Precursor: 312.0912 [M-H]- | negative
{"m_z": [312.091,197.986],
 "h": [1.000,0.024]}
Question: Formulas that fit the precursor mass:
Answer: C14H19NO5S (+0.3 ppm), C13H17FN3O3P (-2.2 ppm), C14H17ClFN3O2 (-2.7 ppm), C8H20N5O4PS (+3.6 ppm); 24 CHNOPSFCl formulas within 5 ppm
Question: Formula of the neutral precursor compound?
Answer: C14H19NO5S
Question: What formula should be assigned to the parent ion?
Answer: C14H18NO5S-
Question: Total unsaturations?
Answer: 6
Question: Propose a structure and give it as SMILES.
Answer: COc1ccc(S(=O)(=O)NC(=O)C(C)OCC2CC2)cc1
Question: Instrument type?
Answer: Orbitrap ID-X
Question: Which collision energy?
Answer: 20% (normalized)
